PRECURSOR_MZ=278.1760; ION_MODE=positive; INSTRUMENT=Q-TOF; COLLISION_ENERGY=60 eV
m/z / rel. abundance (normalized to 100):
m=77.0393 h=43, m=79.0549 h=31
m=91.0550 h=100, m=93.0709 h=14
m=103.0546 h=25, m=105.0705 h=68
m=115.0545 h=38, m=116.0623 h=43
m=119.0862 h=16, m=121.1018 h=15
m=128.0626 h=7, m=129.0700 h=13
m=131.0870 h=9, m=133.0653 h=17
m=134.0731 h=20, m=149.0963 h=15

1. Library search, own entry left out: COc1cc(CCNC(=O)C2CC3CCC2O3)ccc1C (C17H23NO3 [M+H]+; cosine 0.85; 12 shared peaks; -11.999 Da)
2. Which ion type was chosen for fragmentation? [M+H]+
3. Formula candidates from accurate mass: C9H23N7OS (+0.9 ppm), C16H23NO3 (+3.4 ppm), C14H25F2NS (+4.1 ppm), C9H20FN7O2 (+8.9 ppm); 10 CHNOPSFCl formulas within 10 ppm
4. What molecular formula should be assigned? C16H23NO3
5. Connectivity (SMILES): Cc1cc(CCNC(=O)C2(O)CCCC2)cc(C)c1O
